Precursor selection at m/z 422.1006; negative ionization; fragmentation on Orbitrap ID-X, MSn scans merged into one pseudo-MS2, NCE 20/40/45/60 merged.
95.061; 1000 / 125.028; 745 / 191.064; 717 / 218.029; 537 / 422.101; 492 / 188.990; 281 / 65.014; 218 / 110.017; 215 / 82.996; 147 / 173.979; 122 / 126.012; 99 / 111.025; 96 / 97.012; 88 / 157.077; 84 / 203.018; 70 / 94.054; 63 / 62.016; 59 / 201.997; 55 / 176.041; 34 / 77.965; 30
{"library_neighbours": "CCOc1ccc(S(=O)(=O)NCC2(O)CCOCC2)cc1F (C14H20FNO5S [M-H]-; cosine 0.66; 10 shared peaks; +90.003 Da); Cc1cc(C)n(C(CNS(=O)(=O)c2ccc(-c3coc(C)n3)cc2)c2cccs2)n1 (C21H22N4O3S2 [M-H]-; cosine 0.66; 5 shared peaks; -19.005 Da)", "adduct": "[M-H]-", "formula": "C19H22FN3O3S2", "groups": "sulfonamide; benzene ring; thiophene; pyrazole; aryl fluoride", "smiles": "CCOc1ccc(S(=O)(=O)NCC(c2ccsc2)n2nc(C)cc2C)cc1F"}
